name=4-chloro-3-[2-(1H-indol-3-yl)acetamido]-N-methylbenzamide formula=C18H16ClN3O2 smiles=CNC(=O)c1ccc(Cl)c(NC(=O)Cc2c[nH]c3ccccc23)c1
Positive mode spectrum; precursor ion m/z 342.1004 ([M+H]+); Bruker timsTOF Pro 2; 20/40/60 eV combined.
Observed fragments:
77.0399 <10%>
103.0554 <13%>
130.0655 <100%>
178.0477 <9%>
219.0909 <8%>
275.0821 <16%>
311.0593 <22%>
342.0974 <10%>
